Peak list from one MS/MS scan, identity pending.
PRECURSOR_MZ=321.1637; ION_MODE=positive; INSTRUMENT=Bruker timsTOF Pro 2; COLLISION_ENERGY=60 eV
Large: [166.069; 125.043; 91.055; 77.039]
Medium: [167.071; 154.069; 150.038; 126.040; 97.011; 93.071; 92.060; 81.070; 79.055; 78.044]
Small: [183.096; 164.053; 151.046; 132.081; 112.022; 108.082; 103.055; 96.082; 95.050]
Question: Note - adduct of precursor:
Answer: [M+H]+
Question: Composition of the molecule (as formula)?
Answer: C17H24N2O2S
Question: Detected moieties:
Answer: amide, thiazole
Question: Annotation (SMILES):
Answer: Cc1nc2c(s1)CCCC2CNC(=O)C1CC12CCOCC2
Question: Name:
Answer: N-[(2-methyl-4,5,6,7-tetrahydro-1,3-benzothiazol-4-yl)methyl]-6-oxaspiro[2.5]octane-1-carboxamide
